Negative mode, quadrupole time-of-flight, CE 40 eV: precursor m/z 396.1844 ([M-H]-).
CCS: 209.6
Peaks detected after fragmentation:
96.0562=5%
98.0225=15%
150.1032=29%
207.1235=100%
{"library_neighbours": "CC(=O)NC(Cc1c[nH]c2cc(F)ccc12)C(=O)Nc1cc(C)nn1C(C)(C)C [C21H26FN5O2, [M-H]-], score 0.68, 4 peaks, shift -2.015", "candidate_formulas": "C14H29F5N3O2P (-0.2 ppm), C21H24FN5O2 (+0.7 ppm), C21H32FNOS2 (+1.9 ppm); 68 CHNOPSFCl formulas within 10 ppm", "formula": "C21H24FN5O2", "smiles": "CC(=O)NC(Cc1c[nH]c2cc(F)ccc12)C(=O)Nc1c(C)cnn1CC1CC1"}
